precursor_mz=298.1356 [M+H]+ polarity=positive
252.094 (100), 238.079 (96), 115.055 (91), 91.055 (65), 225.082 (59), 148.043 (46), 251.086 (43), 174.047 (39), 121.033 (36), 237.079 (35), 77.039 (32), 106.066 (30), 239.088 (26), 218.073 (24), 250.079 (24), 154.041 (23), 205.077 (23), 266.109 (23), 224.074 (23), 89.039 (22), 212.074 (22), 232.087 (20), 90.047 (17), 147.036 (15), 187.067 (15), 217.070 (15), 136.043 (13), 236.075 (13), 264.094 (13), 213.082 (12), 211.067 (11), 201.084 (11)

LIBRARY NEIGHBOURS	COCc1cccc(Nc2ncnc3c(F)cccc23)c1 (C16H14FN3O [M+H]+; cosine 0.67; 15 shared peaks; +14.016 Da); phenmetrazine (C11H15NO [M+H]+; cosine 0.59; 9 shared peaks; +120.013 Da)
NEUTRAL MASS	297.1277
FORMULA	C17H16FN3O
FRAGMENTS	252.094 C15H11FN3+, 250.079 C15H9FN3+, 238.079 C14H9FN3+, 148.043 C8H5FN2+, 115.055 C9H7+
GROUPS	alcohol; aniline nitrogen; benzene ring; pyrimidine; aryl fluoride
SMILES	OCCCc1cccc(Nc2ncnc3c(F)cccc23)c1
NAME	3-{3-[(8-fluoroquinazolin-4-yl)amino]phenyl}propan-1-ol
INSTRUMENT	Bruker timsTOF Pro 2
COLLISION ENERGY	60 eV
CCS	172.7
